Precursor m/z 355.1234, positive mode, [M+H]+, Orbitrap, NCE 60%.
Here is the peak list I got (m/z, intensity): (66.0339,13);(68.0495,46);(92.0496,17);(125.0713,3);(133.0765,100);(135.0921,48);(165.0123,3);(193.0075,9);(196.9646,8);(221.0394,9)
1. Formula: C18H18N4O2S
2. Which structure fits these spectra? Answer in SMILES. C1CC1c1nc(C)cc(C(=O)Nc2nc3ccc(OCC)cc3s2)n1
3. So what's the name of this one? 2-Cyclopropyl-N-(6-ethoxy-1,3-benzothiazol-2-yl)-6-methylpyrimidine-4-carboxamide
